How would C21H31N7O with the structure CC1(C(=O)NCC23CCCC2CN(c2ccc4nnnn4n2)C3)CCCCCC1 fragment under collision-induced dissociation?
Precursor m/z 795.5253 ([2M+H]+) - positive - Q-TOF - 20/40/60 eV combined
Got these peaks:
strong (>30%): 398.2671 [C21H32N7O+]
medium (5-30%): 342.2548
weak (<5%): 111.1174 [C8H15+]
